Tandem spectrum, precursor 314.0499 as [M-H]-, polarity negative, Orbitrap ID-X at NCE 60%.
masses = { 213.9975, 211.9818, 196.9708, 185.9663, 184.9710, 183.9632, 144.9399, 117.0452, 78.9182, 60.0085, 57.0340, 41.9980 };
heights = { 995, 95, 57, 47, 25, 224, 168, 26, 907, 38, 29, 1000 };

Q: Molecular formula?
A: C12H18BrN3O2
Q: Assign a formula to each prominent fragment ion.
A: 213.9975 C7H9BrN3-, 78.9182 Br-, 41.9980 CNO-
Q: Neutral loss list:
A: C5H8O2 (a Boc group, as isobutene + CO2) to 213.9975
Q: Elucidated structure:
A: CC(C)(C)OC(=O)N1CCCC1c1ncc(Br)[nH]1
